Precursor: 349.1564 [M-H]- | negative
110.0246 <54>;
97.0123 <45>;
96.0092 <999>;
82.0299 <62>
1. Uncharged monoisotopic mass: 350.1630
2. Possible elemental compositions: C21H22N2O3 (+1.8 ppm), C13H23F5N2O3 (+2.3 ppm), C12H27N6O2PS (-4.9 ppm), C16H28FO5P (-6.2 ppm), C8H22ClF3N10 (-9.4 ppm); 57 CHNOPSFCl formulas within 10 ppm
3. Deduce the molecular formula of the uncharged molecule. C21H22N2O3
4. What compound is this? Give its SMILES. O=C(CN1C(=O)C2C3C=CC(C3)C2C1=O)Nc1cccc2c1CCCC2
5. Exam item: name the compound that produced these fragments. 2-{3,5-dioxo-4-azatricyclo[5.2.1.0,2,6]dec-8-en-4-yl}-N-(5,6,7,8-tetrahydronaphthalen-1-yl)acetamide
6. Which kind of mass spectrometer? Bruker timsTOF Pro 2
7. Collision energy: 60 eV
8. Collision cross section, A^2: 189.8
